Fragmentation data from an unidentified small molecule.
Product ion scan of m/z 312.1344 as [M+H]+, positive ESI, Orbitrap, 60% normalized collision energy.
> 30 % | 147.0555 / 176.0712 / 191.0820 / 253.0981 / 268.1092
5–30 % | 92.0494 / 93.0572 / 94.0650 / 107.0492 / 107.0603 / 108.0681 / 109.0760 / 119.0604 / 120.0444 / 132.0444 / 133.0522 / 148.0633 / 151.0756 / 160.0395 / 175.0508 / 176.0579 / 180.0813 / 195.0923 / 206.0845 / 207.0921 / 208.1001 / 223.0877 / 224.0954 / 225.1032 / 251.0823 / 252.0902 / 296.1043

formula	C17H17N3O3
name	CFM-2
smiles	COc1cc2c(cc1OC)C(c1ccc(N)cc1)=NNC(=O)C2
